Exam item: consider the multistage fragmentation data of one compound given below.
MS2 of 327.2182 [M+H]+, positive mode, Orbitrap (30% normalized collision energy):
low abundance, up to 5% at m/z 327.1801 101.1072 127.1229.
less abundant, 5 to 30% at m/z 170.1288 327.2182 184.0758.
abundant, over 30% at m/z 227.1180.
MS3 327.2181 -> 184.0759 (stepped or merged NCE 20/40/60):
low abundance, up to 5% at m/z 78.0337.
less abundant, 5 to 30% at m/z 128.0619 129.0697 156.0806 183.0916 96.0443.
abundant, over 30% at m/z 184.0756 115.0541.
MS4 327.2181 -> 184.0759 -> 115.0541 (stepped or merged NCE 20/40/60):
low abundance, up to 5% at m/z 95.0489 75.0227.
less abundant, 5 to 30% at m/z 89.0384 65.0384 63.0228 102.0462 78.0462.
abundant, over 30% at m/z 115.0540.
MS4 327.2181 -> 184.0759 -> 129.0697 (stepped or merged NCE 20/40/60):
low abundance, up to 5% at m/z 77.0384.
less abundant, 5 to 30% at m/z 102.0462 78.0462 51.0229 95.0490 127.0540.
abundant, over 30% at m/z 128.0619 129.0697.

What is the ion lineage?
C19H27N4O+ -(C7H17N3)-> C12H10NO+ -(C2HNO)-> C10H9+
Formula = C19H26N4O
Smiles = CN1CCN(CCNC(=O)c2cc(-c3ccccc3)cn2C)CC1
Name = 1-METHYL-N-[2-(4-METHYLPIPERAZIN-1-YL)ETHYL]-4-PHENYL-1H-PYRROLE-2-CARBOXAMIDE
